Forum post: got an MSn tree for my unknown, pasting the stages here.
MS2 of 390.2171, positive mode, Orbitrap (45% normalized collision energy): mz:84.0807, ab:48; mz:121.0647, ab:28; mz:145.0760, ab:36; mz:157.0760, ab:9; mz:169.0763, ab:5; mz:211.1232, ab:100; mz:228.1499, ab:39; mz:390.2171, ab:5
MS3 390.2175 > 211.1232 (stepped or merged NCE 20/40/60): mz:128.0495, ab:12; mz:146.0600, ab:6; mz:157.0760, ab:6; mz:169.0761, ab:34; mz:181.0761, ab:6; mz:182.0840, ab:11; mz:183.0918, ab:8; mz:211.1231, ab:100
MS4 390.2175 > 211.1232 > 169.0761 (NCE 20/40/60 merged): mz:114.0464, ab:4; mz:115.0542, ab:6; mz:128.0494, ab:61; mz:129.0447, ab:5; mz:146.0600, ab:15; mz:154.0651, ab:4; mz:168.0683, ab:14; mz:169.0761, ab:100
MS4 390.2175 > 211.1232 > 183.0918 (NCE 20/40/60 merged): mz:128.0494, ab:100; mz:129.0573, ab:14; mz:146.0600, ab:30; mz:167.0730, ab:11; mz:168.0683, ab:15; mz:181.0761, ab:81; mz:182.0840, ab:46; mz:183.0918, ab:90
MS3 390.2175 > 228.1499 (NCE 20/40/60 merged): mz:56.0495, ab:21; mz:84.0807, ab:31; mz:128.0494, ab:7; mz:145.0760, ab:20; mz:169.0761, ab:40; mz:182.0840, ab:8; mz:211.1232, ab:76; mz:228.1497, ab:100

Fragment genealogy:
C24H28N3O2+ -(C10H13NO2)-> C14H15N2+ -(C3H6)-> C11H9N2+
C24H28N3O2+ -(C10H13NO2)-> C14H15N2+ -(C2H4)-> C12H11N2+
C24H28N3O2+ -(C10H10O2)-> C14H18N3+
1. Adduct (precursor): [M+H]+
2. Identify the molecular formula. C24H27N3O2
3. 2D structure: COc1ccc(CCC(=O)N(c2nccc3ccccc23)C2CCCNC2)cc1
4. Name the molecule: R-IMPP
